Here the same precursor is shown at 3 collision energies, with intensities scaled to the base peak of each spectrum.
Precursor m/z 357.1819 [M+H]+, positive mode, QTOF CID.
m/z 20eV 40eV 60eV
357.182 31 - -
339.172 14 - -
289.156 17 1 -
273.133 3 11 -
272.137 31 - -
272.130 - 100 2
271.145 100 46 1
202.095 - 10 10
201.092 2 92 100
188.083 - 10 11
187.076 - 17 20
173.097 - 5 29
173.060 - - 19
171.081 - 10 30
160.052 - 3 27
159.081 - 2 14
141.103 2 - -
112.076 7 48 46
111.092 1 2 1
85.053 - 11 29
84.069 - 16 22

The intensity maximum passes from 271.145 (C16H19N2O2+) at low energy to 201.092 (C13H13O2+) at high energy.
{"formula": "C20H24N2O4", "smiles": "O=C(COc1ccc2oc3c(c2c1)CCCC3)NCCNC(=O)C1CC1"}
